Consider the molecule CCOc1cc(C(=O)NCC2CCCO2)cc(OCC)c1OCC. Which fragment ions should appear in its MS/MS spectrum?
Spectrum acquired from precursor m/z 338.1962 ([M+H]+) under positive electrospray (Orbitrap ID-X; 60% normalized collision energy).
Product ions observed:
107.049 4
125.023 7
125.060 6
143.034 7
153.018 100
181.050 68
199.097 3
209.081 63
